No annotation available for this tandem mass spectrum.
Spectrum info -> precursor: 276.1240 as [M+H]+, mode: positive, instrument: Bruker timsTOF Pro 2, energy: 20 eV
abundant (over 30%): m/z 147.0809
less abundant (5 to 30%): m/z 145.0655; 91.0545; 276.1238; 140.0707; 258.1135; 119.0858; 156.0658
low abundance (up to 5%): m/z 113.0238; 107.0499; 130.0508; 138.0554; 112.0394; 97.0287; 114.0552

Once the [M+H]+ adduct is accounted for, M = 276.1240 - 1.0073 = 275.1167 Da.
A 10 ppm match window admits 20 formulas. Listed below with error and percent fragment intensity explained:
C15H17NO4 +3.5 ppm, 100%
C13H14FN5O -5.5 ppm, 85%
C9H18N5O3P +7.3 ppm, 100%
C8H14FN7O3 +9.1 ppm, 100%
Rather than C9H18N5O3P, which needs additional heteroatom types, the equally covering C15H17NO4 is selected (+3.5 ppm, RDBE 8).
Reading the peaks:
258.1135 C15H16NO3+, loss of water (H2O)
147.0809 C10H11O+, loss of C5H7NO3
145.0655 C10H9O+, loss of C5H9NO3
140.0707 C7H10NO2+, loss of C8H8O2
91.0545 C7H7+, loss of C8H11NO4; benzyl/tropylium
Fragment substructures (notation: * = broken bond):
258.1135 *C(=O)C1(C(=O)NC(C)C2COc3ccccc32)CC1
147.0809 *C(C)C1COc2ccccc21
145.0655 *C(C)C1COc2ccccc21
140.0707 *C(=O)C1(C(=O)NC(*)C)CC1
Result: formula C15H17NO4, SMILES CC(NC(=O)C1(C(=O)O)CC1)C1COc2ccccc21
Any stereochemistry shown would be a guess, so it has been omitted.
